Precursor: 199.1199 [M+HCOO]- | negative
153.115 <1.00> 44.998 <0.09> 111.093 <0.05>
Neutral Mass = 154.1218
Candidate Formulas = C7H14N4 (-1.0 ppm)
Formula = C7H14N4
Fragments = 153.115 C7H13N4-; 111.093 C6H11N2-
Neutral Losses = CH2O2 (formic acid from the adduct) to 153.115
Rdbe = 3
Name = Guancydine
Smiles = CCC(C)(C)N=C(N)NC#N
Instrument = Orbitrap ID-X
Collision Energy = NCE 15
